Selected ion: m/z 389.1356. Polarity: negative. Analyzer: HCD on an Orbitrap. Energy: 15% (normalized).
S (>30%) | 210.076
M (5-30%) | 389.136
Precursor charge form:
[M-H]-
Formula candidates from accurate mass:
C10H24F2N8O2S2 (-0.8 ppm), C13H29ClFN4O2PS (+1.9 ppm), C20H23FN2O3S (+3.9 ppm); 67 CHNOPSFCl formulas within 5 ppm
Anyone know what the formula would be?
C20H23FN2O3S
What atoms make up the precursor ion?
C20H22FN2O3S-
Predicted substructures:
methoxy; urea; thioether; benzene ring; aryl fluoride
Structure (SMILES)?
COc1ccc(NC(=O)N2CCSC(c3ccccc3F)CC2)cc1OC
